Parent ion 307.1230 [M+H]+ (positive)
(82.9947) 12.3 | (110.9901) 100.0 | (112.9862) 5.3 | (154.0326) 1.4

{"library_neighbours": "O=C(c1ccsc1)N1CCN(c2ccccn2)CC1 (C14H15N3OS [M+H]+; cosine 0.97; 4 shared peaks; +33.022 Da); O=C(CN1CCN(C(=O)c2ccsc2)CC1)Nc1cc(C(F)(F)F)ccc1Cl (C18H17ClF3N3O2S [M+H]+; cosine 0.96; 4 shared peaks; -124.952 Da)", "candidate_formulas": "C14H24ClO3P (+1.8 ppm), C8H17F3N4O5 (+2.0 ppm), C14H18N4O2S (+2.2 ppm), C8H21Cl2FN6O (+6.3 ppm); 41 CHNOPSFCl formulas within 10 ppm", "formula": "C14H18N4O2S", "precursor_ion": "C14H19N4O2S+", "smiles": "O=C(c1ccsc1)N1CCN(Cc2nnc(CC)o2)CC1", "instrument": "Bruker timsTOF Pro 2", "collision_energy": "60 eV", "ccs": "173.5"}
